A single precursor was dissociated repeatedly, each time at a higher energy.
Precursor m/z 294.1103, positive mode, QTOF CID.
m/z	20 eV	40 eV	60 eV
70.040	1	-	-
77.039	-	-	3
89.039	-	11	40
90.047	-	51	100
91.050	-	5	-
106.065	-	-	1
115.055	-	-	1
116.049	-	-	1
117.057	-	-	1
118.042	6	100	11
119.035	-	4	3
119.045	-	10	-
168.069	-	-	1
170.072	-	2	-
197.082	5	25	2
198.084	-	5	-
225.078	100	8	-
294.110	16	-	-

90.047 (C7H6+) becomes the base peak at high energy, while 225.078 (C12H9N4O+) holds that role at low energy.
ADDUCT: [M+H]+
FORMULA: C14H11N7O
SMILES: N#Cc1cnn(C(=O)c2ccc(Cn3cncn3)cc2)c1N
